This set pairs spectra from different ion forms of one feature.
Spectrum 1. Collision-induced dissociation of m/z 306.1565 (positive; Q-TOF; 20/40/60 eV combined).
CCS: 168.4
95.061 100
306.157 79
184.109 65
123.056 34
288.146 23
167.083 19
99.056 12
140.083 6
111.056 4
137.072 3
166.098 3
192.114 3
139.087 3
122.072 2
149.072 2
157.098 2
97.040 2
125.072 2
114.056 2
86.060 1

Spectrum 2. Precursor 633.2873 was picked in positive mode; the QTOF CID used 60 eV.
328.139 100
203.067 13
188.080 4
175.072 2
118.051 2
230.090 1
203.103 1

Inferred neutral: 305.1492 from 306.1565 as [M+H]+, 305.1490 from 633.2873 as [2M+Na]+
- From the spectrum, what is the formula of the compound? C14H19N5O3
- Key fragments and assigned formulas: from the [M+H]+ precursor, 288.146 C14H18N5O2+; 184.109 C8H14N3O2+; 167.083 C8H11N2O2+; 123.056 C6H7N2O+; 95.061 C5H7N2+
- Elucidated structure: C(C(=O)NC1COCC1Oc1cnn(C)c1)c1cc(C)[nH]n1
- Title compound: 2-(5-methyl-1H-pyrazol-3-yl)-N-[(3S,4S)-4-[(1-methyl-1H-pyrazol-4-yl)oxy]oxolan-3-yl]acetamide
